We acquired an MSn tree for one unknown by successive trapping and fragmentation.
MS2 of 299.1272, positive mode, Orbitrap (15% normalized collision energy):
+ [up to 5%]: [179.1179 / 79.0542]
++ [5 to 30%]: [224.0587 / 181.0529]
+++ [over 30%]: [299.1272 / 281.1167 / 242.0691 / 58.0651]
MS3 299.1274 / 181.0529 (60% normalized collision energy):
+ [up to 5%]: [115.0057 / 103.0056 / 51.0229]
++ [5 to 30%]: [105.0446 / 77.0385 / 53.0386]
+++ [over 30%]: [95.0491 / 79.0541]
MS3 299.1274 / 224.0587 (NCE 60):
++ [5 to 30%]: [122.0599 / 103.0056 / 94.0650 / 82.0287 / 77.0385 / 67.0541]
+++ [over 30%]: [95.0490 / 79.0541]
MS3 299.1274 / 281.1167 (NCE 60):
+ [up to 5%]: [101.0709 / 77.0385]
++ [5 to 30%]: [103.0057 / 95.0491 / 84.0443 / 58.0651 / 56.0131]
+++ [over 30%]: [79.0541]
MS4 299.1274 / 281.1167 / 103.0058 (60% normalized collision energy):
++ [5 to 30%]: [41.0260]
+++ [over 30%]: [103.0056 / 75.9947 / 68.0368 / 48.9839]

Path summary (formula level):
C13H20ClN4O2+, minus C4H10N2O2 gives C9H10ClN2+
C13H20ClN4O2+, minus C3H9NO gives C10H11ClN3O+
C13H20ClN4O2+, minus H2O gives C13H18ClN4O+, minus C10H14N2O gives C3H4ClN2+
Q: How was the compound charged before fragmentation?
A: [M+H]+
Q: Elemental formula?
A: C13H19ClN4O2
Q: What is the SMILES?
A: O=C(NC1CC(Cn2cc(Cl)cn2)CC1O)N1CCC1
